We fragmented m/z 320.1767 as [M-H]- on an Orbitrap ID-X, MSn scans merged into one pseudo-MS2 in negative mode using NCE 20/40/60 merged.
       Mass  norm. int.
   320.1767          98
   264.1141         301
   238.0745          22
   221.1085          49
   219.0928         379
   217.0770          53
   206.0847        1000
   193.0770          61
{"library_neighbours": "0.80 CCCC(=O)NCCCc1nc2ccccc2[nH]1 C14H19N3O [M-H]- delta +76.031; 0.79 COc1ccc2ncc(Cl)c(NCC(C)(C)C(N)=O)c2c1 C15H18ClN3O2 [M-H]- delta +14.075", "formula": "C20H23N3O", "fragments": "264.1141 C16H14N3O-; 221.1085 C15H13N2-; 219.0928 C15H11N2-; 206.0847 C14H10N2-; 193.0770 C13H9N2-", "smiles": "C(C)(C)(C)NC(=O)CCc1ccc2nc(-c3ccccc3)[nH]c2c1"}
